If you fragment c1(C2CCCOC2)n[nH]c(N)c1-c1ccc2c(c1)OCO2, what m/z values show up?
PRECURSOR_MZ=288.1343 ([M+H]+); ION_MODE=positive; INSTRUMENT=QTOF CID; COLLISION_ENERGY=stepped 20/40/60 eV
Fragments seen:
Small, ≤ 5 %: [141.0449 [C9H5N2+],147.0546 [C8H7N2O+],175.0528,184.0826,203.0695,204.0765 [C10H10N3O2+],228.0768 [C12H10N3O2+],242.0929 [C13H12N3O2+]]
Medium, 5–30 %: [131.0600 [C8H7N2+],158.0716 [C9H8N3+],170.0749,186.0667 [C10H8N3O+],270.1245 [C15H16N3O2+]]
Large, > 30 %: [288.1352 [C15H18N3O3+]]
CCS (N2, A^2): 169.3
